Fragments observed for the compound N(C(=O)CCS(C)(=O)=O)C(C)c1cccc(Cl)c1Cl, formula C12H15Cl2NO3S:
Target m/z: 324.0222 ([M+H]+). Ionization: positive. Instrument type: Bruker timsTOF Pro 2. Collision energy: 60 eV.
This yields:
(74.016 4) "C6H2+"
(75.023 13) "C6H3+"
(101.039 79) "C8H5+"
(102.047 100) "C8H6+"
(111.001 4) "C6H4Cl+"
(129.045 5)
(137.016 31) "C8H6Cl+"
(138.023 17) "C3H8NO3S+"
(172.993 4) "C8H7Cl2+"
